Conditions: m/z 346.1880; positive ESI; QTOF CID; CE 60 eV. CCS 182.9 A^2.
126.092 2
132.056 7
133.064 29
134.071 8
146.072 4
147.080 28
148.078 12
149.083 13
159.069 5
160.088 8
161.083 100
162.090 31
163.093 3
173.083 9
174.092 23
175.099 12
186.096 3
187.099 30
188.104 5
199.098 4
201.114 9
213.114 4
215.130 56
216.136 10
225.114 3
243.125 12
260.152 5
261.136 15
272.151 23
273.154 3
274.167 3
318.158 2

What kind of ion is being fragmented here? [M+H]+
Neutral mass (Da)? 345.1801
Formulas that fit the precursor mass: C17H23N5O3 (+1.8 ppm), C13H28FNO8 (+2.4 ppm), C17H31NO2S2 (+3.2 ppm), C13H27F3N3O2P (+4.1 ppm); 37 CHNOPSFCl formulas within 10 ppm
Q: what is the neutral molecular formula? C17H23N5O3
Identify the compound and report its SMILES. C1CN(c2ccnc3c2cnn3C)CCC1C(=O)NCC(=O)OCC
